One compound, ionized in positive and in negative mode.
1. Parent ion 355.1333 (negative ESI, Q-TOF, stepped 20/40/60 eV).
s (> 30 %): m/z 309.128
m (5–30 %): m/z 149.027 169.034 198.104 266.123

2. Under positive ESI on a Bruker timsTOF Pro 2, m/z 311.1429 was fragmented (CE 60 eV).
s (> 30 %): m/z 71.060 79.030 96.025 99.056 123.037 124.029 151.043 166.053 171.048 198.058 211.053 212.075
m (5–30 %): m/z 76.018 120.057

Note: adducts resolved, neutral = 310.1351 from 355.1333 as [M+HCOO]-, 310.1356 from 311.1429 as [M+H]+.
Deduce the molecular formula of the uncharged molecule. C13H16F2N6O. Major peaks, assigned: from the [M+H]+ precursor, 212.075 C8H8F2N5+, 171.048 C6H5F2N4+, 99.056 C4H7N2O+, 79.030 C4H3N2+, 71.060 C3H7N2+. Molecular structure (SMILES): CCCC1C(=O)NCCN1c1ccc2nnc(C(F)F)n2n1. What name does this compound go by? 4-[3-(difluoromethyl)-[1,2,4]triazolo[4,3-b]pyridazin-6-yl]-3-propylpiperazin-2-one.
